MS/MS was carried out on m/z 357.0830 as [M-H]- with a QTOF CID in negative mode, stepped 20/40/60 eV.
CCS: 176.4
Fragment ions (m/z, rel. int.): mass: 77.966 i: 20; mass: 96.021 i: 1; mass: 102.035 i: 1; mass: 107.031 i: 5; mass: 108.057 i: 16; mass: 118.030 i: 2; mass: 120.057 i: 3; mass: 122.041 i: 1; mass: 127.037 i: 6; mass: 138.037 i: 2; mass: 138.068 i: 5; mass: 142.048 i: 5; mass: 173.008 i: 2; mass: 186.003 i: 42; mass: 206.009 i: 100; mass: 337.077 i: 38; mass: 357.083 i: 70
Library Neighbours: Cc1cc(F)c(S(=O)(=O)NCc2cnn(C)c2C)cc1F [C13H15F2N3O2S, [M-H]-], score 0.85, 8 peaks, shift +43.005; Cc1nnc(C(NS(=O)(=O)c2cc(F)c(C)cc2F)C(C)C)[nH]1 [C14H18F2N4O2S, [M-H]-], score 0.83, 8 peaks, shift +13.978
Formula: C14H16F2N4O3S
Fragments: 337.077 C14H14FN4O3S-; 206.009 C7H6F2NO2S-; 186.003 C7H5FNO2S-
Smiles: Cc1cc(S(=O)(=O)NCC2CCOC2c2ncn[nH]2)c(F)cc1F
